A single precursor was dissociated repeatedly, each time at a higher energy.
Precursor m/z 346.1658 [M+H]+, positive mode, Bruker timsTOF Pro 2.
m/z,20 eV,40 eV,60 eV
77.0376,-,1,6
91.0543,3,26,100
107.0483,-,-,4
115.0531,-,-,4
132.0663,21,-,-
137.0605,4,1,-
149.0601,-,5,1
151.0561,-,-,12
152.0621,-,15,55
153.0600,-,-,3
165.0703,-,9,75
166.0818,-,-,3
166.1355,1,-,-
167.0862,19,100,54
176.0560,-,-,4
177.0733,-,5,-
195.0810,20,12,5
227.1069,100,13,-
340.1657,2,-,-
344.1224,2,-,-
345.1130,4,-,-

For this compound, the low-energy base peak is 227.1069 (C15H15O2+) and the high-energy base peak is 91.0543 (C7H7+).
Q: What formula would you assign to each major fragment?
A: 227.1069 C15H15O2+; 195.0810 C14H11O+; 167.0862 C13H11+; 165.0703 C13H9+; 152.0621 C12H8+; 132.0663 C5H10NO3+; 91.0543 C7H7+
Q: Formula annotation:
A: C19H23NO5
Q: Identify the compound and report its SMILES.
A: C(C)(O)(CO)C(=O)NCc1ccc(OCc2ccccc2)c(OC)c1
